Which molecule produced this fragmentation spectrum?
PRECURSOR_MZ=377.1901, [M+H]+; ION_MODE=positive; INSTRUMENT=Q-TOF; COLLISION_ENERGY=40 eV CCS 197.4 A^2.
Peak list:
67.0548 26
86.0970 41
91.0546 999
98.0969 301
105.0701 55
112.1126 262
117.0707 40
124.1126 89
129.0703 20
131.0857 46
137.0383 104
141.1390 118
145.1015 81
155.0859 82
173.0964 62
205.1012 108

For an [M+H]+ ion, the uncharged species has mass 377.1901 - 1.0073 = 376.1828 Da.
Of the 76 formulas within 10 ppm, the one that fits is C20H28N2O3S (+2.0 ppm, RDBE 8).
Candidate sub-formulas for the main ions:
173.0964 C12H13O+, loss of C8H16N2O2S
155.0859 C12H11+, loss of C8H18N2O3S
145.1015 C11H13+, loss of C9H16N2O3S
131.0857 C10H11+, loss of C10H18N2O3S
124.1126 C8H14N+, loss of C12H15NO3S
112.1126 C7H14N+, loss of C13H15NO3S
105.0701 C8H9+, loss of C12H20N2O3S
98.0969 C6H12N+, loss of C14H17NO3S
91.0546 C7H7+, loss of C13H22N2O3S; benzyl/tropylium
For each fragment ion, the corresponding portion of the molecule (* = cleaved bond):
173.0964 *C(=O)CC1CC(c2ccccc2)C1
145.1015 *CC1CC(c2ccccc2)C1
131.0857 *C1CC(c2ccccc2)C1
91.0546 *C(*)c1ccccc1
With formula C20H28N2O3S, the structure that explains the spectrum is O=C(CC1CC(c2ccccc2)C1)N1CC(S(=O)(=O)NC2CCCC2)C1.
